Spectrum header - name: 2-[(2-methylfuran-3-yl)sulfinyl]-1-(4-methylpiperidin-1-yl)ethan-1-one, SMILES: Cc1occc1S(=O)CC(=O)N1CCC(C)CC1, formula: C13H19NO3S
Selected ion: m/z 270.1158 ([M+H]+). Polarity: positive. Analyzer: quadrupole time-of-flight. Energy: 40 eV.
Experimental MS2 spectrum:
70.0658: 5 | 83.0860: 11 | 84.0812: 100 | 85.0525: 4 | 98.0968: 29 | 100.1124: 17 | 112.0762: 6 | 112.1125: 8 | 113.0057: 10 | 113.0837: 12 |
126.0918: 74 | 130.0687: 13 | 140.1073: 8 | 141.1152: 16 | 146.0634: 5 | 158.1179: 12
Ion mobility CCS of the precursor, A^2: 158.7
